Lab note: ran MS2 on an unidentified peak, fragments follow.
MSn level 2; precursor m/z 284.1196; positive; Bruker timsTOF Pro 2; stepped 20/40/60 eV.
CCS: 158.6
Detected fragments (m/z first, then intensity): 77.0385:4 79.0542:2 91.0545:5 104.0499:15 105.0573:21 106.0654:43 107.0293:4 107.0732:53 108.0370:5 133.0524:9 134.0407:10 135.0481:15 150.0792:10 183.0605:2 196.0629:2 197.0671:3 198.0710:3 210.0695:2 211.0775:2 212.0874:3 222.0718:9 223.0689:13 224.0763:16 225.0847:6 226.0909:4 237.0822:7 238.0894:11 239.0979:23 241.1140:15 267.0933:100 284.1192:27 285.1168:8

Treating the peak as [M+H]+ leaves a neutral of 284.1196 - 1.0073 = 283.1123 Da.
Accurate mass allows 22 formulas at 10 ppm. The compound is C16H14FN3O (+0.8 ppm, 11 rings plus double bonds).
Reading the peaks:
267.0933 C16H12FN2O+, loss of ammonia (H3N)
241.1140 C15H14FN2+, loss of isocyanic acid (CHNO)
239.0979 C15H12FN2+, loss of formamide (or NH3 + CO) (CH3NO)
224.0763 C14H9FN2+, loss of C2H6NO
135.0481 C8H6FN+, loss of C8H9N2O
107.0732 C7H9N+, loss of C9H6FN2O
106.0654 C7H8N+, loss of C9H7FN2O
105.0573 C7H7N+, loss of C9H8FN2O
104.0499 C7H6N+, loss of C9H9FN2O
Cleavage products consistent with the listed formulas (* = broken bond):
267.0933 *C(=O)c1cccc(NCc2cc(F)ccc2C#N)c1C
241.1140 *c1cccc(NCc2cc(F)ccc2C#N)c1C
239.0979 *c1cccc(NCc2cc(F)ccc2C#N)c1C
224.0763 *c1cccc(NCc2cc(F)ccc2C#N)c1*
We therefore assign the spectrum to c1c(F)ccc(C#N)c1CNc1cccc(C(N)=O)c1C, a compound of formula C16H14FN3O.
